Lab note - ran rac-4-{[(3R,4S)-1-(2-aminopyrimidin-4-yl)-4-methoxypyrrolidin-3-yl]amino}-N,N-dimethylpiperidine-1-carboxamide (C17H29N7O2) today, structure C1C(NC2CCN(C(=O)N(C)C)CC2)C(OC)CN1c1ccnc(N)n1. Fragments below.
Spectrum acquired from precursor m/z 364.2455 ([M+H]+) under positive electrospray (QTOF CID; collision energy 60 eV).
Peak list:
72.045:100[C3H6NO+] 161.083:56[C8H9N4+] 123.067:38[C5H7N4+] 135.067:28[C6H7N4+] 236.115:22 94.041:18[C4H4N3+] 144.056:16[C8H6N3+] 134.059:9[C8H8NO+] 67.055:9[C5H7+] 84.082:8[C5H10N+] 110.061:8[C6H8NO+] 178.076:7 204.089:7[C9H10N5O+] 176.095:6[C8H10N5+] 149.083:5[C7H9N4+]
Ion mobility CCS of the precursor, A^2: 183.8
